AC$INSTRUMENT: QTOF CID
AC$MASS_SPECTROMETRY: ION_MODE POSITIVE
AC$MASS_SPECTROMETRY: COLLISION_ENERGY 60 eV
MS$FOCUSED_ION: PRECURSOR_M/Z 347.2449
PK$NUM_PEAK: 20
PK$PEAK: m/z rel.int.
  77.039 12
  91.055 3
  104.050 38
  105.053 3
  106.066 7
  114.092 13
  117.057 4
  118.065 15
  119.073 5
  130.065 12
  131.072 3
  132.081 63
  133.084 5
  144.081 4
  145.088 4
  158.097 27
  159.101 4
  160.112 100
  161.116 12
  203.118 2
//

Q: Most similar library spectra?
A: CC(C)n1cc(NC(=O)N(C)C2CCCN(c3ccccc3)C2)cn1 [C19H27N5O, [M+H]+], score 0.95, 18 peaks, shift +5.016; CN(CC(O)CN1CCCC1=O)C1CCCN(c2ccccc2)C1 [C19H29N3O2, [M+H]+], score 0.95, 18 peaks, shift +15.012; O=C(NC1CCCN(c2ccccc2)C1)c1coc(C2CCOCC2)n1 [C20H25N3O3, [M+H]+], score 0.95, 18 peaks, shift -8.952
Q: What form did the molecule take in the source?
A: [M+H]+
Q: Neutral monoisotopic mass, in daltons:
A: 346.2369
Q: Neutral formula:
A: C19H30N4O2
Q: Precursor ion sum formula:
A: C19H31N4O2+
Q: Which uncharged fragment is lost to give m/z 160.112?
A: C8H17N3O2
Q: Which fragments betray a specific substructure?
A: 77.039 = phenyl
Q: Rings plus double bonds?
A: 7
Q: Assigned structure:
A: CN(CCN1CCOCC1)C(=O)NC1CCCN(c2ccccc2)C1
